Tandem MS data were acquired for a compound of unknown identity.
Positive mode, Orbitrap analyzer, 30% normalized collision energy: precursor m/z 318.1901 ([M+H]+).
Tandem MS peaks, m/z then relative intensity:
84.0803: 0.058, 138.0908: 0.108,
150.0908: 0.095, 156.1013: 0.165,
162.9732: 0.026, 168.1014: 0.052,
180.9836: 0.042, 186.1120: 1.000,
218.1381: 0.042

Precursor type [M+H]+; M(neutral) = 318.1901 - 1.0073 = 317.1828 Da.
Candidates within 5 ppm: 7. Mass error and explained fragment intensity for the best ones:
C14H22F3N5 +0.3 ppm, 4%
C16H28FNO2S +1.1 ppm, 30%
C15H27NO6 -3.2 ppm, 90%
C19H27NOS +4.7 ppm, 16%
C11H24ClN9 -4.7 ppm, 10%
Flag: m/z 186.1120 has no C16H28FNO2S-derived formula; C15H27NO6 gives C9H16NO3+.
Fragment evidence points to C15H27NO6; deviation -3.2 ppm, 3 rings plus double bonds.
Breaking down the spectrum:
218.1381 C10H20NO4+, loss of a Boc group, as isobutene + CO2 (C5H8O2)
186.1120 C9H16NO3+, loss of C6H12O3
168.1014 C9H14NO2+, loss of C6H14O4
156.1013 C8H14NO2+, loss of C7H14O4
150.0908 C9H12NO+, loss of C6H16O5
138.0908 C8H12NO+, loss of C7H16O5
84.0803 C5H10N+, loss of C10H18O6
Which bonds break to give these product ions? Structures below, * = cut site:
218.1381 *N1CCCC1C(OCOC)C(C)C(=O)O
186.1120 *COC(C(C)C(=O)O)C1CCCN1*
168.1014 *C1CCCN1C(=O)OC(C)(C)C
Verdict: Monomethyl auristatin E intermediate-2, formula C15H27NO6, SMILES COCOC(C(C)C(=O)O)C1CCCN1C(=O)OC(C)(C)C.
